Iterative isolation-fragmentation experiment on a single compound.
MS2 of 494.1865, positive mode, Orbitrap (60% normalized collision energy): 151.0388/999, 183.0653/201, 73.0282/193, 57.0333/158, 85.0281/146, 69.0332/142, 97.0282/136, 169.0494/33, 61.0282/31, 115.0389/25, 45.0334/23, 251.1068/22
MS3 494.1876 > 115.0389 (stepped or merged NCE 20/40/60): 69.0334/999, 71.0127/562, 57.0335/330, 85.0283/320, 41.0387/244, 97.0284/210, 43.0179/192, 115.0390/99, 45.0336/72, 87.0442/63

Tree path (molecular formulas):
C20H32NO13+ -(C15H25NO10)-> C5H7O3+
Adduct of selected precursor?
[M+NH4]+
Suggest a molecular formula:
C20H28O13
What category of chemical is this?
Organooxygen compounds / Carbohydrates and carbohydrate conjugates
Assigned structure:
COC(=O)c1ccc(OC)cc1OC1OC(COC2OCC(O)C(O)C2O)C(O)C(O)C1O
Record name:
Primeverin
